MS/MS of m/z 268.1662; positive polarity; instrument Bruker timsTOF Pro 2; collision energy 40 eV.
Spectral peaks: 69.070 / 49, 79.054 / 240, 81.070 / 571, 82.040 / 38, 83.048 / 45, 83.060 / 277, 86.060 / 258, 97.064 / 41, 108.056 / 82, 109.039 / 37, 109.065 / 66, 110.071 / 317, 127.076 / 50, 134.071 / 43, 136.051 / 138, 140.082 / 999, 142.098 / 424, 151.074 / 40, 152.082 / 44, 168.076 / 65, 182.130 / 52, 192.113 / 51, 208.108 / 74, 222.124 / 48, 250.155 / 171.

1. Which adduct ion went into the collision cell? [M+H]+
2. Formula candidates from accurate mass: C13H21N3O3 (+2.4 ppm), C8H22ClN7O (+5.6 ppm), C13H24ClF2N (+8.9 ppm); 10 CHNOPSFCl formulas within 10 ppm
3. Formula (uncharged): C13H21N3O3
4. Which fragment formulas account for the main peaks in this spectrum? 142.098 C6H12N3O+; 140.082 C6H10N3O+; 81.070 C6H9+
5. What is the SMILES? COCCn1cc(NC(=O)C2CCOC(C)C2)cn1
6. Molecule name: N-[1-(2-methoxyethyl)-1H-pyrazol-4-yl]-2-methyloxane-4-carboxamide
